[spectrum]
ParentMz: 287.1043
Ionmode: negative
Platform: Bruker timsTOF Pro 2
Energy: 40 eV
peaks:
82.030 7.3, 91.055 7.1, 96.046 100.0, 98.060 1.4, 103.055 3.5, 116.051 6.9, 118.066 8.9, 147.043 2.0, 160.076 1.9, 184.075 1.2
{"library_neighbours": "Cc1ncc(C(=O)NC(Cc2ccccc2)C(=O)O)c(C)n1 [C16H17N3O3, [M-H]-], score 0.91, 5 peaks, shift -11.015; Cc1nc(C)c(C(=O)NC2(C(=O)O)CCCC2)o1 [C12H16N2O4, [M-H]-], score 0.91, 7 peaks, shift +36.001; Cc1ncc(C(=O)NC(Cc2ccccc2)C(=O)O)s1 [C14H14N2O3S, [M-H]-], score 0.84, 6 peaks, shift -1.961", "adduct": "[M-H]-", "neutral_mass": "288.1110", "formula": "C15H16N2O4", "precursor_ion": "C15H15N2O4-", "fragments": "118.066 C8H8N-; 116.051 C8H6N-; 96.046 C5H6NO-; 91.055 C7H7-; 82.030 C4H4NO-", "smiles": "Cc1nc(C)c(C(=O)NC(Cc2ccccc2)C(=O)O)o1"}
